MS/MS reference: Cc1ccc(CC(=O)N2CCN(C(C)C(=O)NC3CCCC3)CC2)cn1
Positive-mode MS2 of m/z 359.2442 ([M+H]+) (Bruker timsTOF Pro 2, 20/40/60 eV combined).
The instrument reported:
peak_list = [(106.066,13,"C7H8N+"),(107.073,4,"C7H9N+"),(113.108,38,"C6H13N2+"),(134.061,39,"C8H8NO+"),(203.119,9,"C12H15N2O+"),(226.192,10,"C12H24N3O+"),(246.161,65,"C14H20N3O+"),(359.244,100,"C20H31N4O2+")]
Collision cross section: 188.7
